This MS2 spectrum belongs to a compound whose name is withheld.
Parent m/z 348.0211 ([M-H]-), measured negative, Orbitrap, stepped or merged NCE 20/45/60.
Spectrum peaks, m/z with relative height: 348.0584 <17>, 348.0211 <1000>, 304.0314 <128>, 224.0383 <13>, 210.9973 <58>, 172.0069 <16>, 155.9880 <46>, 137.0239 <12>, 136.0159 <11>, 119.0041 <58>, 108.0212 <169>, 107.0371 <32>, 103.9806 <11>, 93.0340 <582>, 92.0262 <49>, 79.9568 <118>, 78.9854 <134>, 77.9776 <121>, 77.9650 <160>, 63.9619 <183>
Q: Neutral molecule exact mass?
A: 349.0290
Q: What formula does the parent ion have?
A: C12H14NO7S2-
Q: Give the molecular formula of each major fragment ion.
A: 108.0212 C6H4O2-, 93.0340 C6H5O-, 78.9854 CH3O2S-, 77.9650 NO2S-, 63.9619 O2S-
Q: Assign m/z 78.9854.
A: CH3O2S-
Q: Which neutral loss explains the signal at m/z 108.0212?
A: C6H10NO5S2
Q: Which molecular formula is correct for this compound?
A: C12H15NO7S2
Q: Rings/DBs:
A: 6
Q: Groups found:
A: carboxylic acid, sulfone, phenol, sulfonamide, benzene ring
Q: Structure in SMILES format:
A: CC1(NS(=O)(=O)c2ccc(O)c(C(=O)O)c2)CCS(=O)(=O)C1
